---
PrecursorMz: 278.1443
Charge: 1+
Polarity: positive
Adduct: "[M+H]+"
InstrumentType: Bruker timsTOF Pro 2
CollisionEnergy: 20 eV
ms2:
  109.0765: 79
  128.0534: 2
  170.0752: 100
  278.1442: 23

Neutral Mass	277.1361
Candidate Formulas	C14H25Cl2N (+2.2 ppm), C13H19N5S (+3.3 ppm), C12H24ClN3S (-3.3 ppm), C15H17F2N3 (-7.3 ppm), C15H20ClN3 (+8.8 ppm); 13 CHNOPSFCl formulas within 10 ppm
Formula	C13H19N5S
Precursor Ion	C13H20N5S+
Smiles	Cc1nc(CNc2nc(C3CCCC3)ns2)[nH]c1C
